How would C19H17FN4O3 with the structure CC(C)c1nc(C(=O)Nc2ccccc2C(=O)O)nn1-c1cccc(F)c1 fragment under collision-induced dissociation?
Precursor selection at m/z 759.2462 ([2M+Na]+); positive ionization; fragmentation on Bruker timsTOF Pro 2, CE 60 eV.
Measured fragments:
- BIG PEAKS, above 30% of base peak: 391.1177
- MID-SIZE PEAKS, 5-30%: 228.0910	272.0809
- SMALL PEAKS, below 5%: 92.0469	159.0316
